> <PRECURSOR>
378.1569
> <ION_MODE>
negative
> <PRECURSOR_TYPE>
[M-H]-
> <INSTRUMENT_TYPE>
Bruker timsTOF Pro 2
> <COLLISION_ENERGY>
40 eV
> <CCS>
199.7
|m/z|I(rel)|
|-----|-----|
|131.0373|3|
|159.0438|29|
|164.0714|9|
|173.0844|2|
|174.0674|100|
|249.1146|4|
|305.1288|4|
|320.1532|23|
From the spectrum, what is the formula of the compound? C20H21N5O3. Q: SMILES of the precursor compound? Cn1ncnc1-c1ccc(OCC(=O)Nc2cccc(C(=O)NCC)c2)cc1.
